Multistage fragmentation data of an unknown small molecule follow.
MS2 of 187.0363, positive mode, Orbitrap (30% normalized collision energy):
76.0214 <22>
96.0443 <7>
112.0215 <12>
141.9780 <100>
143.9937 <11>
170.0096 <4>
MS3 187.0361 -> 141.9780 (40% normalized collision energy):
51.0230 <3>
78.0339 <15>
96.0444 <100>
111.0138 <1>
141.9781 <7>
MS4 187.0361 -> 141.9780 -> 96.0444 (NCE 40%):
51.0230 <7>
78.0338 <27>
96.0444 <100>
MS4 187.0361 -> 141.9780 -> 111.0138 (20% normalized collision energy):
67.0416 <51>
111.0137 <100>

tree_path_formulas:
C7H11N2S2+ -(C2H7N)-> C5H4NS2+
Q: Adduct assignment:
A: [M+H]+
Q: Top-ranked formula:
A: C7H10N2S2
Q: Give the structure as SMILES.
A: NCCSSc1ccccn1
Q: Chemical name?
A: 2-(pyridin-2-yldisulfanyl)ethanamine
